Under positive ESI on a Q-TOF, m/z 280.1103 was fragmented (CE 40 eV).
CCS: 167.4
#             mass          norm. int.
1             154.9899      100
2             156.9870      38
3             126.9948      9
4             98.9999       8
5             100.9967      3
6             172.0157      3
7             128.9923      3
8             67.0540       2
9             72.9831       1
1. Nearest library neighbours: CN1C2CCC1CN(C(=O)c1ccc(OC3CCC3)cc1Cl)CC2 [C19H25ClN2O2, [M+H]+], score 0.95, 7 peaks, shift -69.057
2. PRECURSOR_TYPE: [M+H-H2O]+
3. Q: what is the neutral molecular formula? C15H20ClNO3
4. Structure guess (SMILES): CC(C)Oc1ccc(C(=O)NC2CC(C)(O)C2)c(Cl)c1
